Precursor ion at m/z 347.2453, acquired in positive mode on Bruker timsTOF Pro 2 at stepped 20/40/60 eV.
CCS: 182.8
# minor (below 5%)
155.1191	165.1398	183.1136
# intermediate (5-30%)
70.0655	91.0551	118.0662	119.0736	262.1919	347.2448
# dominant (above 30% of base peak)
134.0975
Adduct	[M+H]+
Formula	C19H30N4O2
Smiles	CC(C)NC(=O)N1CCCC1C(=O)N(C)Cc1ccccc1N(C)C
